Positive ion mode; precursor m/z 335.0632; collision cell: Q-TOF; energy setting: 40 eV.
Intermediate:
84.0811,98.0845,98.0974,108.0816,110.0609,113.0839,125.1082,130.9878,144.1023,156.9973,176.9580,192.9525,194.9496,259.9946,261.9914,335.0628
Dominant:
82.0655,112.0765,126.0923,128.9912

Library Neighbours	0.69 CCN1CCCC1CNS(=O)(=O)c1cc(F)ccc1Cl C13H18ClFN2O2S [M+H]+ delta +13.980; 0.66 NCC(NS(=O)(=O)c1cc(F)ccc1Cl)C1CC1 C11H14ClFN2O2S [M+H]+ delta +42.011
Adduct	[M+H]+
Candidate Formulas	C20H12FO2P (+0.1 ppm), C13H16ClFN2O3S (+1.5 ppm), C10H16F2O8S (+7.6 ppm), C9H12ClFN8OS (+9.5 ppm); 108 CHNOPSFCl formulas within 10 ppm
Formula	C13H16ClFN2O3S
Fragments	259.9946 C10H8ClFNO2S+, 192.9525 C6H3ClFO2S+, 126.0923 C7H12NO+, 125.1082 C7H13N2+, 113.0839 C6H11NO+, 112.0765 C6H10NO+, 84.0811 C5H10N+, 82.0655 C5H8N+
Smiles	CN1CCC(CNS(=O)(=O)c2cc(F)cc(Cl)c2)CC1=O
